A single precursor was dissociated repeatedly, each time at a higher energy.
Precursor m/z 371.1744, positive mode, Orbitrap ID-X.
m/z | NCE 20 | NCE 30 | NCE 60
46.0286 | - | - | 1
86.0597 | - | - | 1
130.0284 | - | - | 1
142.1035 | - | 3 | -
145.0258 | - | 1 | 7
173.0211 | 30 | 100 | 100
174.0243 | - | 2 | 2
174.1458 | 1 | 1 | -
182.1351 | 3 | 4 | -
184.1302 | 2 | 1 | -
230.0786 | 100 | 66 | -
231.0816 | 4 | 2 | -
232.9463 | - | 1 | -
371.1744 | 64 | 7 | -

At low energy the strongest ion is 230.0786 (C11H11F3NO+), but at high energy 173.0211 (C8H4F3O+) outgrows it.
Anyone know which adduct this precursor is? [M+H-H2O]+. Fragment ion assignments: 230.0786 C11H11F3NO+, 173.0211 C8H4F3O+. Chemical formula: C17H24BF3N2O4. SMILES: OB(O)C(CC(C)C)NC(=O)C(C)(C)NC(=O)c1ccccc1C(F)(F)F.
